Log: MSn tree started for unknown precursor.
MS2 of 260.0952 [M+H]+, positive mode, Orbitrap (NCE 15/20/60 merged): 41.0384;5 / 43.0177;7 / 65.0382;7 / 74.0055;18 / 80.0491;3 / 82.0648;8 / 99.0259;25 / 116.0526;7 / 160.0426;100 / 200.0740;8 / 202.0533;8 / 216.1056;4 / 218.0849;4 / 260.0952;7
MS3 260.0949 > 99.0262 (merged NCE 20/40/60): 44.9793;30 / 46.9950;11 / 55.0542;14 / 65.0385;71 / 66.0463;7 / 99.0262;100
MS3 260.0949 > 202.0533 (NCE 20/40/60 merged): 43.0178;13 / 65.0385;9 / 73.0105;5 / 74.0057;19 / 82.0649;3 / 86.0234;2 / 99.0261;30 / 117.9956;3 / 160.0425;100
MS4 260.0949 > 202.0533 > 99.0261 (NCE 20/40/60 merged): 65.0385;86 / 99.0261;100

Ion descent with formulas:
C11H18NO4S+ -(C6H11NO4)-> C5H7S+
C11H18NO4S+ -(C3H6O)-> C8H12NO3S+ -(C3H5NO3)-> C5H7S+
Question: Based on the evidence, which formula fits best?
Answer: C11H17NO4S
Question: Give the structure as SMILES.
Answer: C1C(SC(C)=O)CN(C(=O)OCC=C)C1CO
